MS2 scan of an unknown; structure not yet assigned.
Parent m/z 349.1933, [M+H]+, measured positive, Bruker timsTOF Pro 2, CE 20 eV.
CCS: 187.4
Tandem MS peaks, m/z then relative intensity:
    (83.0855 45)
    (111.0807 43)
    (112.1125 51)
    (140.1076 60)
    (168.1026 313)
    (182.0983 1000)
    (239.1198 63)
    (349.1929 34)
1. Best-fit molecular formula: C19H25FN2O3
2. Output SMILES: C1(C(=O)NCC(=O)N2CCOC(c3cccc(F)c3)C2)CCCCC1
